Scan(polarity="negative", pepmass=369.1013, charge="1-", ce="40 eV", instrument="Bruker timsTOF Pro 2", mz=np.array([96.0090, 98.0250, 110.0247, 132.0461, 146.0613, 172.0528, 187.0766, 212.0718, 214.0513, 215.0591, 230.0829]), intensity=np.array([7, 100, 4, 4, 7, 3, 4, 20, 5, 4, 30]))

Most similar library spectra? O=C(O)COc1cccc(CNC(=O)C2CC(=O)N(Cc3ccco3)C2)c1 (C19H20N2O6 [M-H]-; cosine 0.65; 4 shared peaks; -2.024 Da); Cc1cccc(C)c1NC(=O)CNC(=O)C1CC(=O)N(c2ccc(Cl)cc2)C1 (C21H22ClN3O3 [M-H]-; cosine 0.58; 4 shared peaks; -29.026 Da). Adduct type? [M-H]-. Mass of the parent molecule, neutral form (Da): 370.1084. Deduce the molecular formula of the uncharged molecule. C20H19ClN2O3. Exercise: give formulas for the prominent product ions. 230.0829 C13H12NO3-; 212.0718 C13H10NO2-; 98.0250 C4H4NO2-. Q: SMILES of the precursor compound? O=C(C1CC(=O)N(c2ccccc2Cl)C1)N1CCc2c(O)cccc2C1.
